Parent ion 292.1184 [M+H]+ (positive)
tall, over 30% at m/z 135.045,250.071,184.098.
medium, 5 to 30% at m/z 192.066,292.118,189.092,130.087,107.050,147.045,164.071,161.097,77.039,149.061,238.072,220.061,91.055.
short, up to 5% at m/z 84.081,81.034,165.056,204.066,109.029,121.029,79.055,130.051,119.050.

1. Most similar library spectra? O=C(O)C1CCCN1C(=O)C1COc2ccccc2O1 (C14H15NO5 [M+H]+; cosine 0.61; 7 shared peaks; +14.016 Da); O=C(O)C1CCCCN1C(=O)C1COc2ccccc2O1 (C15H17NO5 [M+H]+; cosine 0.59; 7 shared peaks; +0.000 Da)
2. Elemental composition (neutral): C15H17NO5
3. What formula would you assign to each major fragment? 250.071 C12H12NO5+; 184.098 C9H14NO3+; 135.045 C8H7O2+
4. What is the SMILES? O=C(O)CN(CC1CC1)C(=O)C1COc2ccccc2O1
5. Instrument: Bruker timsTOF Pro 2
6. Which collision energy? stepped 20/40/60 eV
7. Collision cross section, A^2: 163.9
